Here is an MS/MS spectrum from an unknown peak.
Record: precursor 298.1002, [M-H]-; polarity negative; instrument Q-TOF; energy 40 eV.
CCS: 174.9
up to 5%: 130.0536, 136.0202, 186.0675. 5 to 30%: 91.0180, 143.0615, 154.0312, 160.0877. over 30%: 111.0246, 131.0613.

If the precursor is [M-H]-, then M = 298.1002 + 1.0073 = 299.1075 Da.
Mass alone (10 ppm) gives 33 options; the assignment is C16H14FN3O2, error +1.6 ppm, RDBE 11.
Explaining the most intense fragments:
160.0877 C9H10N3-, loss of C7H3FO2
154.0312 C7H5FNO2-, loss of C9H8N2
143.0615 C9H7N2-, loss of C7H6FNO2
131.0613 C8H7N2-, loss of C8H6FNO2
130.0536 C8H6N2-, loss of C8H7FNO2
111.0246 C6H4FO-, loss of C10H9N3O
91.0180 C6H3O-, loss of C10H10FN3O
Fragment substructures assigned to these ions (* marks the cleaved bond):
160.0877 *NCCc1nc2ccccc2[nH]1
154.0312 *NC(=O)c1c(O)cccc1F
143.0615 *CCc1nc2ccccc2[nH]1
131.0613 *Cc1nc2ccccc2[nH]1
Taken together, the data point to O=C(NCCc1nc2ccccc2[nH]1)c1c(O)cccc1F (C16H14FN3O2).
